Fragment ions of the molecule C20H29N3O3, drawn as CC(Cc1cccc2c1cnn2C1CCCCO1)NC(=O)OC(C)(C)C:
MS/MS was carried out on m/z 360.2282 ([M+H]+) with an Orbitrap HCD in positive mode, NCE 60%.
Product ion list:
43.0177 <35> 57.0696 <124> 67.0539 <102> 85.0645 <387> 131.0602 <822> 132.0806 <47> 133.0758 <212> 159.0916 <999> 220.1087 <24>
